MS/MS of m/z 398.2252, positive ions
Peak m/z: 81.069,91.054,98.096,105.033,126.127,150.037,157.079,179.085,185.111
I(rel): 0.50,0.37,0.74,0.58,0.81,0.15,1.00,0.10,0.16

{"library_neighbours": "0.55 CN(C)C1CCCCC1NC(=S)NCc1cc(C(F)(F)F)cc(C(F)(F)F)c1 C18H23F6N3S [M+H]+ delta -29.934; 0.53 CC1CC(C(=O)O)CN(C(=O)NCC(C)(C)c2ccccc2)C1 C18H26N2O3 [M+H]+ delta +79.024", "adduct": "[M+H]+", "neutral_mass": "397.2188", "candidate_formulas": "C23H31N3OS (-2.2 ppm), C15H33ClFN7S (-2.9 ppm), C18H34F2NO4P (-3.6 ppm); 27 CHNOPSFCl formulas within 5 ppm", "formula": "C23H31N3OS", "smiles": "CN(C)C1CCCCC1NC(=S)NC(c1ccccc1)C(O)c1ccccc1", "instrument": "Orbitrap ID-X", "collision_energy": "NCE 60"}
